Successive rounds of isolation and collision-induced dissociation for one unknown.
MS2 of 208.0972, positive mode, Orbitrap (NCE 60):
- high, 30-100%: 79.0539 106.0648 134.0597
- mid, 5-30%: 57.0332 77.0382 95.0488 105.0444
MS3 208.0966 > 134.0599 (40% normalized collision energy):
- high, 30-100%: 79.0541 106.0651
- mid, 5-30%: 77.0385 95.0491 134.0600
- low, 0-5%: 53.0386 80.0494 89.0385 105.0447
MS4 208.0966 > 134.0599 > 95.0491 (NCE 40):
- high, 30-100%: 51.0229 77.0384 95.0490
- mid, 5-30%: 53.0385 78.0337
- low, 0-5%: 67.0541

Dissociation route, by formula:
C11H14NO3+ -(C3H6O2)-> C8H8NO+ -(C2HN)-> C6H7O+
ADDUCT	[M+H]+
FORMULA	C11H13NO3
SMILES	CCC(=O)Nc1ccc(C)cc1C(=O)O
